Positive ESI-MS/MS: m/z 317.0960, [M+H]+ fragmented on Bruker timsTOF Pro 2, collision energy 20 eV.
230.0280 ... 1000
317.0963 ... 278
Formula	C16H16N2O3S
Fragments	230.0280 C12H8NO2S+
Smiles	O=C(Nc1cccc(C(=O)N2CCOCC2)c1)c1cccs1
